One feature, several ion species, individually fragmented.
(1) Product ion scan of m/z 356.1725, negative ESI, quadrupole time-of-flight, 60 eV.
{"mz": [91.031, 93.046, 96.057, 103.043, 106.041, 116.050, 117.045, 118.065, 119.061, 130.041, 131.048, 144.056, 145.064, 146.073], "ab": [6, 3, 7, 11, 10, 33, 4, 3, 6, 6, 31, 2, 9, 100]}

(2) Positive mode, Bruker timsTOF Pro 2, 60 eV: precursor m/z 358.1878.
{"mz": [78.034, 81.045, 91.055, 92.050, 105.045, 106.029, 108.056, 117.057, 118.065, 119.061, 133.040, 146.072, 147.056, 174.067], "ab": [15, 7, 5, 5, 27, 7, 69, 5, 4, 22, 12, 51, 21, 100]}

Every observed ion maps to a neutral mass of 357.1798 from 356.1725 as [M-H]-; 357.1805 from 358.1878 as [M+H]+.
FORMULA	C18H23N5O3
FRAGMENTS	from the [M-H]- precursor, 146.073 C8H8N3-; 119.061 C7H7N2-; 116.050 C8H6N-; 103.043 C7H5N-; 91.031 C5H3N2-
SMILES	Cc1cc2ncc(C(=O)NC3CCC(=O)NC3C3CCCO3)c(C)n2n1
